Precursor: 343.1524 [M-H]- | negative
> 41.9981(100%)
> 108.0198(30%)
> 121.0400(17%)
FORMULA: C16H20N6O3
DIAGNOSTIC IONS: 41.9981 = cyanate
GROUPS: amide, tertiary amine, pyridine, morpholine, pyrazole
SMILES: c1nc(C(=O)Nc2cnn(CCN3CCOCC3)c2)ccc1C(N)=O
INSTRUMENT: Orbitrap ID-X
COLLISION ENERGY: NCE 60%
